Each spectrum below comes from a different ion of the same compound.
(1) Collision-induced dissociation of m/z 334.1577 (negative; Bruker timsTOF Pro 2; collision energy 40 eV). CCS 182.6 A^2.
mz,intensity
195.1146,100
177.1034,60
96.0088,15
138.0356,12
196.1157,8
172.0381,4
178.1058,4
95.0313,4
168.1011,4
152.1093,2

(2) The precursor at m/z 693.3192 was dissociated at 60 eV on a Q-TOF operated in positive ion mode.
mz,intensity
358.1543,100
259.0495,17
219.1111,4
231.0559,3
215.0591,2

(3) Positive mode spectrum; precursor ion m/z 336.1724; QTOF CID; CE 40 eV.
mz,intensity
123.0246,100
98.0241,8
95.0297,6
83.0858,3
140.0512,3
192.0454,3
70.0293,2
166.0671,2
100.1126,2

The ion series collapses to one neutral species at 335.1650 from 334.1577 as [M-H]-; 335.1650 from 693.3192 as [2M+Na]+; 335.1651 from 336.1724 as [M+H]+.
1. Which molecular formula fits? C17H22FN3O3
2. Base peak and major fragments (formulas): from the [2M+Na]+ precursor, 358.1543 C17H22FN3NaO3+; 231.0559 C12H8FN2O2+
3. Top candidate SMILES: NC(=O)CC(NC(=O)c1ccccc1F)C(=O)NC1CCCCC1
